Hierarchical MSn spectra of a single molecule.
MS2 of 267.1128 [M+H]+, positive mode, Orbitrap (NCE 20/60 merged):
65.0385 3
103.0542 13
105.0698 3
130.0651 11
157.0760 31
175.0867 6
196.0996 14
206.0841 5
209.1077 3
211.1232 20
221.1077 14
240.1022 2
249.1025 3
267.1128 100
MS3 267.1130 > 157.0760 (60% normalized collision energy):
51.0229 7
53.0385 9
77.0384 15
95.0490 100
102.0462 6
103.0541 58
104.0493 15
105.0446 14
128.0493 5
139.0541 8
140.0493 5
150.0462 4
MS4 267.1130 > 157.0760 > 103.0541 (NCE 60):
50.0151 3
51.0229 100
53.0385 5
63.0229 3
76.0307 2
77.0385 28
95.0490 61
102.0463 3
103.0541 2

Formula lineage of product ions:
C16H15N2O2+ -(C6H6O2)-> C10H9N2+ -(C2H2N2)-> C8H7+
{"formula": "C16H14N2O2", "name": "Tyrphostin AG1433", "smiles": "Cc1cc2ncc(-c3ccc(O)c(O)c3)nc2cc1C"}
